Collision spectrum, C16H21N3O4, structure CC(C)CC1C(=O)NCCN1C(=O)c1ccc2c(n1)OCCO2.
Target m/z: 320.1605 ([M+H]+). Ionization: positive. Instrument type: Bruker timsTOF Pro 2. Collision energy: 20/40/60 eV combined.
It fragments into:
strong (>30%): 136.0397 163.0508 164.0349 207.0771 292.1661
medium (5-30%): 80.0130 320.1610
CCS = 175.6
